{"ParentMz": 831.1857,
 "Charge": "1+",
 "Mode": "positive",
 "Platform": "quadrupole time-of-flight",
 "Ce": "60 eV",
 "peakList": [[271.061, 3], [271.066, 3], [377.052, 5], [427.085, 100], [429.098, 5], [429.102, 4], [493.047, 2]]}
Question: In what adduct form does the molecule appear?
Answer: [2M+Na]+
Question: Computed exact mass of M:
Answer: 404.0977
Question: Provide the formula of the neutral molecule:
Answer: C18H20N4O3S2
Question: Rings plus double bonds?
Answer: 11
Question: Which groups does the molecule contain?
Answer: tertiary amine, sulfonamide, benzene ring, piperazine, thiophene, pyrimidine
Question: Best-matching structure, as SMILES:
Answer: O=c1[nH]c(CN2CCN(S(=O)(=O)Cc3ccccc3)CC2)nc2ccsc12
